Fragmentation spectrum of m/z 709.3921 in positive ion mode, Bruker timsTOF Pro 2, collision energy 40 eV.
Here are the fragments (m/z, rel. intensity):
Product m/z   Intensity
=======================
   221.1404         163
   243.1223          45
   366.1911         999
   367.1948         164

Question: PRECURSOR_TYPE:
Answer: [2M+Na]+
Question: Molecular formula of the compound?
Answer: C18H25N5O2
Question: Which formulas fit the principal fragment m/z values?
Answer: 366.1911 C18H25N5NaO2+, 243.1223 C11H16N4NaO+, 221.1404 C11H17N4O+
Question: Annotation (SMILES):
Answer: COC1CC(c2nnc3n2CCC3)N(Cc2noc3c2CCCC3)C1
